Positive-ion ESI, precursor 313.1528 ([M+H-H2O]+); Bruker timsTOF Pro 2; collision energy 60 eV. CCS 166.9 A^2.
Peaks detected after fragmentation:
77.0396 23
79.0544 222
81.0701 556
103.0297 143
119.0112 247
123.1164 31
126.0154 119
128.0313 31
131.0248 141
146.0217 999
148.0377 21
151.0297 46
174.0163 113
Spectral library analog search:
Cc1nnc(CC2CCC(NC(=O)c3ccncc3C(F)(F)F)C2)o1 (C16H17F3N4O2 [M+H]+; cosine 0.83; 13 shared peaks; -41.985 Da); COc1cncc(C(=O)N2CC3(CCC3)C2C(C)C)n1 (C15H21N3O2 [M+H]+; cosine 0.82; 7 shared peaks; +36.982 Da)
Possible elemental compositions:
C13H22F4N2O3 (-1.7 ppm), C16H21F3N2O2 (+1.7 ppm), C14H18N8O2 (+2.5 ppm), C18H28ClFS (-7.1 ppm), C22H19FN2 (+8.7 ppm); 45 CHNOPSFCl formulas within 10 ppm
Which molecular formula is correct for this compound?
C16H21F3N2O2
Structure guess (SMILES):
CC(O)(CNC(=O)c1ccncc1C(F)(F)F)C1CCCCC1
